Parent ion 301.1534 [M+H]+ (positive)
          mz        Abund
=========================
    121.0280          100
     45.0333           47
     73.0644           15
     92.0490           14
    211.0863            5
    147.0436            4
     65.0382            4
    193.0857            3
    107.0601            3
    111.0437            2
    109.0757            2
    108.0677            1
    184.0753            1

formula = C17H20N2O3
fragments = 211.0863 C13H11N2O+, 193.0857 C11H13O3+, 147.0436 C9H7O2+, 121.0280 C7H5O2+, 92.0490 C6H6N+, 73.0644 C4H9O+, 65.0382 C5H5+, 45.0333 C2H5O+
smiles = CCOCCOc1ccc(C(=O)NCc2cccnc2)cc1
instrument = Orbitrap ID-X
collision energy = NCE 60%
